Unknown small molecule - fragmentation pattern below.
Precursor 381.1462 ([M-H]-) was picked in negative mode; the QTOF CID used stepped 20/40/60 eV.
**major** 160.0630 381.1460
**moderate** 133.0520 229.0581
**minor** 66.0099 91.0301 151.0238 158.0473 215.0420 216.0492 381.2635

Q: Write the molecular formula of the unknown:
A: C17H18F4N6
Q: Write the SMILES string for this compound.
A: Cc1cc(NCC(c2ccc(F)cc2)N(C)C)n2nc(C(F)(F)F)nc2n1
